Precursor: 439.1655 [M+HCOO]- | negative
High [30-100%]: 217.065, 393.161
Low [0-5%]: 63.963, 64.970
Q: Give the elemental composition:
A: C18H26N4O4S
Q: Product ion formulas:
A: 393.161 C18H25N4O4S-, 217.065 C8H13N2O3S-, 63.963 O2S-
Q: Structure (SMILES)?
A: CNC(=O)C1CCS(=O)(=O)C12CN(C(=O)NCC(C)(C)c1ccncc1)C2
Q: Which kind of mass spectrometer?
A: Bruker timsTOF Pro 2
Q: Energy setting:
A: 20/40/60 eV combined
Q: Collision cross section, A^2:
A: 202.6
